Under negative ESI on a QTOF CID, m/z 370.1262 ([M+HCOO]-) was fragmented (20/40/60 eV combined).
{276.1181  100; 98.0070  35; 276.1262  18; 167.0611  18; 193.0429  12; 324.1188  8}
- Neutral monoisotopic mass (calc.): 325.1283
- Formulas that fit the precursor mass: C15H23N3OS2 (-0.8 ppm), C9H21Cl2N9 (-5.2 ppm), C11H23N3O6S (-8.5 ppm), C12H18F3N3O4 (+9.4 ppm); 45 CHNOPSFCl formulas within 10 ppm
- Write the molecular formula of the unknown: C15H23N3OS2
- Fragment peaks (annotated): 324.1188 C15H22N3OS2-; 276.1181 C14H18N3OS-; 193.0429 C9H9N2OS-; 98.0070 C4H4NS-
- What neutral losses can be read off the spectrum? CH2O2 (formic acid from the adduct) to 324.1188
- Tentative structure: CSC1(CNC(=O)NC(c2ncc(C)s2)C2CC2)CCC1
